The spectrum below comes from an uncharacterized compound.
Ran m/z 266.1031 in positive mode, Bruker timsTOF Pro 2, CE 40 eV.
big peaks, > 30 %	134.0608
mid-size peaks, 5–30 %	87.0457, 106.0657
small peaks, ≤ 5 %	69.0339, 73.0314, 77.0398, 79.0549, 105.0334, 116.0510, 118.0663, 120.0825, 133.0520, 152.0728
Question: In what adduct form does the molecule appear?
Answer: [M+H]+
Question: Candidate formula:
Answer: C13H15NO5
Question: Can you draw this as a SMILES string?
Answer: O=C(O)Cc1ccccc1NC(=O)C1COCCO1
